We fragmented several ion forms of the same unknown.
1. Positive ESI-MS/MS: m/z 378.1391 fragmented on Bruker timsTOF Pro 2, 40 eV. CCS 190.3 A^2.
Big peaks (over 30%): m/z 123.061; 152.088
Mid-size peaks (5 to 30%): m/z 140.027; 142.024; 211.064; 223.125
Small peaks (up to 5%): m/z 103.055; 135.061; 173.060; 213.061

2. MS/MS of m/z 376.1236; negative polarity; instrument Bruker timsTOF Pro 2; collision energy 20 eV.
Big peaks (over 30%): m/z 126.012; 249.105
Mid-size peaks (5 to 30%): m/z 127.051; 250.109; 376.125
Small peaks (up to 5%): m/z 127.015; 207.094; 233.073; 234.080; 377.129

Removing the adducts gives 377.1318 from 378.1391 as [M+H]+, 377.1309 from 376.1236 as [M-H]-.
What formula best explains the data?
C19H21ClFN3O2
What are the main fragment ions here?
from the [M+H]+ precursor, 211.064 C10H12ClN2O+; 152.088 C9H11FN+; 123.061 C8H8F+
Structure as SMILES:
CN(CC(=O)NCCc1ccc(F)cc1)CC(=O)Nc1ccc(Cl)cc1
What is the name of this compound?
2-({[(4-chlorophenyl)carbamoyl]methyl}(methyl)amino)-N-[2-(4-fluorophenyl)ethyl]acetamide
